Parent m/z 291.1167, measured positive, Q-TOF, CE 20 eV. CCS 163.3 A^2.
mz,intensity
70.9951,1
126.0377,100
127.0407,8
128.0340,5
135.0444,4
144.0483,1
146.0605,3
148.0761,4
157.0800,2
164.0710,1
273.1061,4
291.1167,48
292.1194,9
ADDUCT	[M+H]+
NEUTRAL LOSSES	H2O (water) to 273.1061
FORMULA	C15H18N2O2S
GROUPS	carboxylic acid; tertiary amine; benzene ring; thiazole
SMILES	CCc1nc(CN(C)Cc2ccccc2C(=O)O)cs1
NAME	2-({[(2-ethyl-1,3-thiazol-4-yl)methyl](methyl)amino}methyl)benzoic acid
